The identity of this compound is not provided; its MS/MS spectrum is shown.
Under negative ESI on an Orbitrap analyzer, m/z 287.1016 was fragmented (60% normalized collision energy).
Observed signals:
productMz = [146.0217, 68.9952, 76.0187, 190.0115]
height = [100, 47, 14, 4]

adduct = [M-H]-
neutral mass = 288.1086
precursor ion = C13H14F3N2O2-
fragments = 146.0217 C6H3F3N-; 76.0187 C5H2N-; 68.9952 CF3-
formula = C13H15F3N2O2
rdbe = 6
groups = amide, pyridine, trifluoromethyl
smiles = C(=O)(NCC1CCCOC1)c1ccc(C(F)(F)F)nc1
